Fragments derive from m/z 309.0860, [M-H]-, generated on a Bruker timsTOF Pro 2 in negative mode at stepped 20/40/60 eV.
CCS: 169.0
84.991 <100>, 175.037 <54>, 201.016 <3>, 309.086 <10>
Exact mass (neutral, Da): 310.0929
Formulas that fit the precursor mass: C7H15ClF4N6O (+0.2 ppm), C15H13F3N2O2 (+1.2 ppm), C13H18N4OS2 (+3.5 ppm), C12H15ClN6O2 (-4.0 ppm); 60 CHNOPSFCl formulas within 10 ppm
What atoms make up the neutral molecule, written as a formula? C15H13F3N2O2
Mass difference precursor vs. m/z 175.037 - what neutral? C7H6N2O
Anyone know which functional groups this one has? amide, benzene ring, pyridine, trifluoromethyl
What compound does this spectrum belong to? N-(4-methylpyridin-3-yl)-2-[3-(trifluoromethoxy)phenyl]acetamide
Can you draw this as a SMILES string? c1cc(C)c(NC(=O)Cc2cccc(OC(F)(F)F)c2)cn1
